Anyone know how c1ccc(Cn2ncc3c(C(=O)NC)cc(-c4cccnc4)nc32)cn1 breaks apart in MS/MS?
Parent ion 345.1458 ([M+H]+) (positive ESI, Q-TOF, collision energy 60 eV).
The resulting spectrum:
mz,Abundance,annotation
92.050,100,C6H6N+
93.057,72,C6H7N+
155.061,53,
167.061,33,
168.068,50,
182.072,76,
209.083,52,C12H9N4+
225.078,26,C12H9N4O+
